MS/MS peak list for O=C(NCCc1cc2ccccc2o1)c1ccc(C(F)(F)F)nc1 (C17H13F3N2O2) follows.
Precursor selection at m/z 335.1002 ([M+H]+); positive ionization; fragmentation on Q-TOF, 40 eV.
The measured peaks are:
91.0554 (int. 8)
115.0551 (int. 21)
117.0709 (int. 100)
127.0550 (int. 14)
128.0314 (int. 8)
143.0427 (int. 7)
144.0579 (int. 7)
145.0656 (int. 37)
146.0223 (int. 10) (C6H3F3N+)
147.0296 (int. 15) (C6H4F3N+)
171.0372 (int. 9)
174.0172 (int. 25) (C7H3F3NO+)
176.0324 (int. 7) (C7H5F3NO+)
183.0368 (int. 19) (C8H5F2N2O+)
191.0436 (int. 6) (C7H6F3N2O+)
203.0432 (int. 24) (C8H6F3N2O+)
CCS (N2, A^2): 165.2
